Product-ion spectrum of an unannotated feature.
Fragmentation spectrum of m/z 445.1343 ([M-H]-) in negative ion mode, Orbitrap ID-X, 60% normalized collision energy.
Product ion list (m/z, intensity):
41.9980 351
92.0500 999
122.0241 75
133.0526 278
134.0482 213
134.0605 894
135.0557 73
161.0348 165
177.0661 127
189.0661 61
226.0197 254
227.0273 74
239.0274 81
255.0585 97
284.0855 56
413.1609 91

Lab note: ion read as [M-H]-, so M = 445.1343 + 1.0073 = 446.1416 Da.
Accurate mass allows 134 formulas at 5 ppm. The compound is C24H22N4O3S (+0.7 ppm, 16 rings plus double bonds).
Fragment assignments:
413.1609 C24H21N4O3-, loss of S
255.0585 C14H11N2OS-, loss of C10H10N2O2
226.0197 C12H6N2OS-, loss of C12H15N2O2
177.0661 C9H9N2O2-, loss of C15H12N2OS
161.0348 C8H5N2O2-, loss of C16H16N2OS
134.0605 C8H8NO-, loss of C16H13N3O2S
134.0482 C7H6N2O-, loss of C17H15N2O2S
92.0500 C6H6N-, loss of C18H15N3O3S
41.9980 CNO-, loss of C23H21N3O2S; cyanate
Annotated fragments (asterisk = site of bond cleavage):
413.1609 *c1cc(CNC(=O)c2ccc(NC(C)=O)cc2)ccc1N(CC)C(=O)c1cccnc1*
255.0585 *c1ccc2c(c1)Sc1ncccc1C(=O)N2CC
226.0197 *c1ccc2c(c1)Sc1ncccc1C(=O)N2*
177.0661 *NC(=O)c1ccc(NC(C)=O)cc1
Thus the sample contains 4-ACETAMIDO-N-[(6-ETHYL-5-OXO-5,6-DIHYDROPYRIDO[2,3-B][1,5]BENZOTHIAZEPIN-9-YL)METHYL]BENZAMIDE (C24H22N4O3S), drawn as N(C(C)=O)c1ccc(C(=O)NCc2ccc3c(c2)Sc2ncccc2C(=O)N3CC)cc1.
